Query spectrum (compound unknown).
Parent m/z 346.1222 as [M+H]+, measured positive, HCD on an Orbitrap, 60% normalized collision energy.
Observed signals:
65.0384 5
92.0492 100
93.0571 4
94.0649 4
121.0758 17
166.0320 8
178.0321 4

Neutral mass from [M+H]+: 346.1222 - 1.0073 = 345.1149 Da.
Elemental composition C17H19N3O3S (+0.6 ppm, RDBE 10), picked from 37 formulas within 5 ppm.
How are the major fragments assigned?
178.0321 C9H8NOS+, loss of C8H12N2O2
166.0320 C8H8NOS+, loss of C9H12N2O2
121.0758 C7H9N2+, loss of C10H11NO3S
94.0649 C6H8N+, loss of C11H12N2O3S
93.0571 C6H7N+, loss of C11H13N2O3S
92.0492 C6H6N+, loss of C11H14N2O3S
Candidate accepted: COC(=O)c1c(NC(=O)CNCc2cccnc2)sc2c1CCC2, C17H19N3O3S.
